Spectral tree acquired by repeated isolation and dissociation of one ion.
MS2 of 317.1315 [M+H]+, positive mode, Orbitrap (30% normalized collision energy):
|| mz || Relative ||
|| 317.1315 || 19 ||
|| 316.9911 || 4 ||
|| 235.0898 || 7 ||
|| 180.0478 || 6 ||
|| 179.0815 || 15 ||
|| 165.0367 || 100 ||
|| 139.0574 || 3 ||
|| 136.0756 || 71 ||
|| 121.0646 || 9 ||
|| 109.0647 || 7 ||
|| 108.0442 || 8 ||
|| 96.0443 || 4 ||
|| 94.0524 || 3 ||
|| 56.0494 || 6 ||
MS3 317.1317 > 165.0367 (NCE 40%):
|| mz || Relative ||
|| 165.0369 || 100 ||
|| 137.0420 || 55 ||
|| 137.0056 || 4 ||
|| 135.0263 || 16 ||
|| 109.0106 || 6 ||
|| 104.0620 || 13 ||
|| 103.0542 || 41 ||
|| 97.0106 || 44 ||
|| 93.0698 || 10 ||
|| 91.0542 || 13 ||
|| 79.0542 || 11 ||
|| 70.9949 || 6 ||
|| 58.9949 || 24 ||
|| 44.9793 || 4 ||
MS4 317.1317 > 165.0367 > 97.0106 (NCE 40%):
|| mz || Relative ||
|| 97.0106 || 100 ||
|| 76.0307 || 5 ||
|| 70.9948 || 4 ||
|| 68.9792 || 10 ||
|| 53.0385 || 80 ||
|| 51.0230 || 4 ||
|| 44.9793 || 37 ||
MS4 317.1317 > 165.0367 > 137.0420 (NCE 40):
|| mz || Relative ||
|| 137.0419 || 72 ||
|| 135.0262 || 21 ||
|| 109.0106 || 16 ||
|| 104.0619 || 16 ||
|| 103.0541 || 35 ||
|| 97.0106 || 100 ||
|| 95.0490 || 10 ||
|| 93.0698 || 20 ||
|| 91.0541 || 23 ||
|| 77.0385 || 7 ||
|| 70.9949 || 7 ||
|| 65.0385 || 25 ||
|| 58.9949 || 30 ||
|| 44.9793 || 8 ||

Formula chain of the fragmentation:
C17H21N2O2S+ -(C8H12N2O)-> C9H9OS+ -(C4H4O)-> C5H5S+
C17H21N2O2S+ -(C8H12N2O)-> C9H9OS+ -(CO)-> C8H9S+
FORMULA	C17H20N2O2S
SMILES	CCC(=NNC(=O)c1csc2c1CCCC2)c1ccc(C)o1
